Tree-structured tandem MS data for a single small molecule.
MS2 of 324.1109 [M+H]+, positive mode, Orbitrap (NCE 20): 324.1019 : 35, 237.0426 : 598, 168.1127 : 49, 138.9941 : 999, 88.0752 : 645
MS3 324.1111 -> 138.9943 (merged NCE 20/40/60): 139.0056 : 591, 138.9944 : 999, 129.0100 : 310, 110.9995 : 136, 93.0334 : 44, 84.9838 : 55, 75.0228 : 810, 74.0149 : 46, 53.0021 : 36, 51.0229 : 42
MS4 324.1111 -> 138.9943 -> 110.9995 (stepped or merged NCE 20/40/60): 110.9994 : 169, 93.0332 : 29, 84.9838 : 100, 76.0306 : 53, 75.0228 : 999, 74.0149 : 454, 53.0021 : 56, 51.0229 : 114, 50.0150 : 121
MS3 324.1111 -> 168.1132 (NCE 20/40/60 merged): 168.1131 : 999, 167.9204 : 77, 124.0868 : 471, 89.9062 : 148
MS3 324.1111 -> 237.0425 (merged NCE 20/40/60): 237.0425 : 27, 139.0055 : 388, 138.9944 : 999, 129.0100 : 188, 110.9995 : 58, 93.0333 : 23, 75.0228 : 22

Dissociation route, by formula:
C15H19ClN3O3+ -(C8H15N3O2)-> C7H4ClO+ -(CO)-> C6H4Cl+
C15H19ClN3O3+ -(C7H5ClO2)-> C8H14N3O+
C15H19ClN3O3+ -(C4H9NO)-> C11H10ClN2O2+
- Formula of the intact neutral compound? C15H18ClN3O3
- Best-matching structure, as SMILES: CC(CC(=O)N1CCOCC1)=NNC(=O)c1ccc(Cl)cc1
